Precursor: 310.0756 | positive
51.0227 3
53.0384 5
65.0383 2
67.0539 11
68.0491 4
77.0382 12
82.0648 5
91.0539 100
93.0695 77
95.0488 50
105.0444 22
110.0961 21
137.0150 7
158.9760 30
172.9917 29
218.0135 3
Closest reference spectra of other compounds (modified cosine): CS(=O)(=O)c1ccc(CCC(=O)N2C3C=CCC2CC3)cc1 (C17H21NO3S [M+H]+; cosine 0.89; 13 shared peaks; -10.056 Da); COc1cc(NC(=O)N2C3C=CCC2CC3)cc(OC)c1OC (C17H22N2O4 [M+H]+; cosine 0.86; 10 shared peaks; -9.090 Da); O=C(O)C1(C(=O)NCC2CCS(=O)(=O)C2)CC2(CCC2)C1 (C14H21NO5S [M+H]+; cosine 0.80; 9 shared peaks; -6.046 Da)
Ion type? [M+H]+
Theoretical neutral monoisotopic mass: 309.0687
Possible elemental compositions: C16H17Cl2NO (-1.3 ppm), C9H14Cl2FN7 (+3.7 ppm), C12H12FN5O2S (-4.0 ppm), C10H6F3N9 (-4.9 ppm), C13H18Cl2FNO2 (-5.0 ppm); 28 CHNOPSFCl formulas within 5 ppm
Based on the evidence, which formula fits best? C16H17Cl2NO
Give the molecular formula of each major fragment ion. 172.9917 C8H7Cl2+, 158.9760 C7H5Cl2+, 110.0961 C7H12N+, 95.0488 C6H7O+, 93.0695 C7H9+, 91.0539 C7H7+, 77.0382 C6H5+, 67.0539 C5H7+
Output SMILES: O=C(CCc1ccc(Cl)cc1Cl)N1C2C=CCC1CC2
Instrument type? Orbitrap ID-X
Which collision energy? NCE 60%
